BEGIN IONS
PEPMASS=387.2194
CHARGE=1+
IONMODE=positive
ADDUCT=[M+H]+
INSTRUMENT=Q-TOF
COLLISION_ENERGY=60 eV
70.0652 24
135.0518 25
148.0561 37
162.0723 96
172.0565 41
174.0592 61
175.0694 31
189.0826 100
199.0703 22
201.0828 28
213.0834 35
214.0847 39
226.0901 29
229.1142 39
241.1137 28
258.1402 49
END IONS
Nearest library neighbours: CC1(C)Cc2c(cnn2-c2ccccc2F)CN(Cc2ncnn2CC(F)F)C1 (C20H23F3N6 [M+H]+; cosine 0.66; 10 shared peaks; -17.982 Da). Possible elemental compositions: C21H27FN4O2 (+0.8 ppm), C23H31ClN2O (-1.0 ppm), C14H35N4O4PS (+1.2 ppm), C16H30F4N4S (-1.6 ppm), C16H25F3N8 (-8.6 ppm); 68 CHNOPSFCl formulas within 10 ppm. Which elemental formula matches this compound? C21H27FN4O2. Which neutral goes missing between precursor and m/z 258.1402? C6H11NO2. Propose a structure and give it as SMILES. CC1(C)Cc2c(cnn2-c2ccc(F)cc2)CN(C(=O)COC2(C)CNC2)C1.
